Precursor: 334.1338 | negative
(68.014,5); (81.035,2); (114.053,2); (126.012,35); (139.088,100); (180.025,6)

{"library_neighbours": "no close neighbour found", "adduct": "[M-H]-", "neutral_mass": "335.1401", "candidate_formulas": "C9H24Cl2FN7O (+2.2 ppm), C17H22ClN3O2 (+3.0 ppm), C14H26Cl2F3N (+4.9 ppm), C11H22F4N3O2P (+7.5 ppm); 47 CHNOPSFCl formulas within 10 ppm", "formula": "C17H22ClN3O2", "name": "N-(3-chlorophenyl)-1-(pyrrolidine-1-carbonyl)piperidine-3-carboxamide", "smiles": "O=C(Nc1cccc(Cl)c1)C1CCCN(C(=O)N2CCCC2)C1", "instrument": "Bruker timsTOF Pro 2", "collision_energy": "60 eV", "ccs": "184.0"}
